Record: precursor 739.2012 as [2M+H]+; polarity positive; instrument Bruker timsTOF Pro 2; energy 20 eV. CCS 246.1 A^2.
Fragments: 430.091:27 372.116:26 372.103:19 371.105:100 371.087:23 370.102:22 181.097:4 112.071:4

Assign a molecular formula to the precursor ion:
C32H35F4N6O6S2+
Give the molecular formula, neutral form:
C16H17F2N3O3S
Please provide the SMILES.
Cn1cc(C2CS(=O)CCN2C(=O)c2cccc(OC(F)F)c2)cn1
Assigned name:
4-[3-(difluoromethoxy)benzoyl]-3-(1-methyl-1H-pyrazol-4-yl)-1lambda4-thiomorpholin-1-one
